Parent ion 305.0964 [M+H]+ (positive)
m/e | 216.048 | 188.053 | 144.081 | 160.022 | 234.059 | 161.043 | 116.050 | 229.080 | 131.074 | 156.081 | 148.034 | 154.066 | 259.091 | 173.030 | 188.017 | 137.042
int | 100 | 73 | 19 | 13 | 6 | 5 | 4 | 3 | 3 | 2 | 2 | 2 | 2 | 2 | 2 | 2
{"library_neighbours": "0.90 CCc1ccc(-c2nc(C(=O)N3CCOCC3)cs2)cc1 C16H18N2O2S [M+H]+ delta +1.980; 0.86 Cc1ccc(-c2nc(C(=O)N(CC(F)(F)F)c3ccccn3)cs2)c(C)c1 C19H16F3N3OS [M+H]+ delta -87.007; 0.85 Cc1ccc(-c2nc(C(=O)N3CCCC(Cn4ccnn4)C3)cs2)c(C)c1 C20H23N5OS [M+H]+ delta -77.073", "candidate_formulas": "C15H16N2O3S (+3.2 ppm), C13H18F2N2S2 (+3.9 ppm), C12H20ClF3OS (+5.2 ppm); 60 CHNOPSFCl formulas within 10 ppm", "formula": "C15H16N2O3S", "fragments": "229.080 C13H13N2S+; 216.048 C12H10NOS+; 188.053 C11H10NS+; 160.022 C9H6NS+", "smiles": "CCc1ccc(-c2nc(C(=O)NCC(=O)OC)cs2)cc1", "instrument": "Bruker timsTOF Pro 2", "collision_energy": "40 eV", "ccs": "174.2"}
